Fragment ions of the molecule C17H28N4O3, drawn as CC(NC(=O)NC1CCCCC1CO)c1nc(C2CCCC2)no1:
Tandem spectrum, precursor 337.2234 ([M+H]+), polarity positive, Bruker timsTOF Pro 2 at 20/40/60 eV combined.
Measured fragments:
mass/charge,INTENSITY,assignment
67.0546,6,C5H7+
95.0857,38,C7H11+
111.0552,3,C5H7N2O+
113.0967,3,C7H13O+
130.1230,7,C7H16NO+
139.0871,18,C7H11N2O+
182.1296,100,C9H16N3O+
337.2227,7,C17H29N4O3+
